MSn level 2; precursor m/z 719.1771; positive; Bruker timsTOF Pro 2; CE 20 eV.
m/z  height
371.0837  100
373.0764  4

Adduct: [2M+Na]+. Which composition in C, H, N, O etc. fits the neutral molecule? C17H17FN2O3S. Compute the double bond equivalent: 10.
